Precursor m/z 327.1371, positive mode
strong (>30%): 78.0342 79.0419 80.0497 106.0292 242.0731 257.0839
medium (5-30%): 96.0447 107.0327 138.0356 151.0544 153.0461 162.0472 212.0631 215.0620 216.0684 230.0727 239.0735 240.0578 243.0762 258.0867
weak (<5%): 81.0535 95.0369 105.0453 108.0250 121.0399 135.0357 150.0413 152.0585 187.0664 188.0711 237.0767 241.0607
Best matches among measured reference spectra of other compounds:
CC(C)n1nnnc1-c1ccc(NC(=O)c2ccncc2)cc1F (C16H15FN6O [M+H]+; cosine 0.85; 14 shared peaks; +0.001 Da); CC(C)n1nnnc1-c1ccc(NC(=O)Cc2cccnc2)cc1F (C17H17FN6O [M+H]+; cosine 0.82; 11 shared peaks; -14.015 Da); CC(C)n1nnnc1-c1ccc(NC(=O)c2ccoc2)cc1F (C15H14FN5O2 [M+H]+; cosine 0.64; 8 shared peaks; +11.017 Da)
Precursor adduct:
[M+H]+
Based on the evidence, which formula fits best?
C16H15FN6O
Loss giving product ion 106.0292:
C10H12FN5
double_bond_equivalents:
12
Predicted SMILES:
CC(C)n1nnnc1-c1ccc(NC(=O)c2cccnc2)cc1F
Which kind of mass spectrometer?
Bruker timsTOF Pro 2
CE:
40 eV
CCS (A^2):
181.1
